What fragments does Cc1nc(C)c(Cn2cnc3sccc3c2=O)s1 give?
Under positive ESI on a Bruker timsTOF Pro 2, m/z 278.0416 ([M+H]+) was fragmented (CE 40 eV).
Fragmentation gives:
68.050 5 / 85.011 23 / 126.038 100 (C6H8NS+) / 127.045 37 (C6H9NS+) / 135.002 6 (C6H3N2S+) / 151.033 2 / 153.012 7 (C6H5N2OS+) / 168.989 3 / 192.060 6 / 203.028 5 / 204.035 4 / 278.042 3 (C12H12N3OS2+)
